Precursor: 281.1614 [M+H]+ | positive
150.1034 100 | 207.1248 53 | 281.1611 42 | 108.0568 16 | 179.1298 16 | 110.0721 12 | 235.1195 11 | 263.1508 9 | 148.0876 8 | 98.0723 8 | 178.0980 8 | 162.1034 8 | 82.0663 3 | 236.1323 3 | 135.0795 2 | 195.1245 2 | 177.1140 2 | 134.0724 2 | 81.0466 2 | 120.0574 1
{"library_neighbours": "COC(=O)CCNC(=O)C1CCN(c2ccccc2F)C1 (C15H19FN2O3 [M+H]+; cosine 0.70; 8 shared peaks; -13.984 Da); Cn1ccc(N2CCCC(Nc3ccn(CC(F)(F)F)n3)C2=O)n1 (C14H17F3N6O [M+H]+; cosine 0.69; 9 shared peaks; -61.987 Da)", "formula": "C13H20N4O3", "fragments": "263.1508 C13H19N4O2+, 235.1195 C11H15N4O2+, 207.1248 C10H15N4O+, 179.1298 C9H15N4+, 150.1034 C8H12N3+, 148.0876 C8H10N3+, 110.0721 C5H8N3+, 108.0568 C5H6N3+", "smiles": "CCOCC(=O)NC1CCCN(c2ccn(C)n2)C1=O", "name": "2-ethoxy-N-[1-(1-methyl-1H-pyrazol-3-yl)-2-oxopiperidin-3-yl]acetamide", "instrument": "Bruker timsTOF Pro 2", "collision_energy": "stepped 20/40/60 eV", "ccs": "166.8"}
